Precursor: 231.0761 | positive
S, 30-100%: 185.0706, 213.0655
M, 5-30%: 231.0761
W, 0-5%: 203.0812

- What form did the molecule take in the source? [M+H]+
- Formula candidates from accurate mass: C12H10N2O3 (-1.4 ppm), C7H11ClN6O (+2.3 ppm), C6H11N6O2P (+3.1 ppm), C7H10F4N2O2 (+4.3 ppm); 8 CHNOPSFCl formulas within 5 ppm
- Assigned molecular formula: C12H10N2O3
- What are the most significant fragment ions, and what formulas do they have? 213.0655 C12H9N2O2+, 185.0706 C11H9N2O+
- Structure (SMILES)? O=C(O)Cn1nc(-c2ccccc2)ccc1=O
- Instrument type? Orbitrap ID-X
- Energy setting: 15% (normalized)
